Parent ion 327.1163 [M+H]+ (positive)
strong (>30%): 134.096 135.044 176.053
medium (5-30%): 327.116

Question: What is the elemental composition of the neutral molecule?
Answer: C18H18N2O2S
Question: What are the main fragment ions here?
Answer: 176.053 C10H10NS+, 135.044 C8H7O2+, 134.096 C9H12N+
Question: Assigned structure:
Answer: COc1ccccc1C(=O)NC(=S)N1CCCc2ccccc21
Question: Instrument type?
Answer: Orbitrap ID-X
Question: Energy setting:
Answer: NCE 20
